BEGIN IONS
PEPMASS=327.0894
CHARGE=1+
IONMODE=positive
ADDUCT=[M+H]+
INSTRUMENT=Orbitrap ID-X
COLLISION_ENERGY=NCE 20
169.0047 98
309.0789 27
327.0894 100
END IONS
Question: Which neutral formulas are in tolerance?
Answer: C18H15ClN2O2 (-0.3 ppm), C9H19N4O5PS (+2.3 ppm), C13H16Cl2N6 (+2.4 ppm); 36 CHNOPSFCl formulas within 5 ppm
Question: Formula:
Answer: C18H15ClN2O2
Question: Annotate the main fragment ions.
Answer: 309.0789 C18H14ClN2O+; 169.0047 C8H6ClO2+
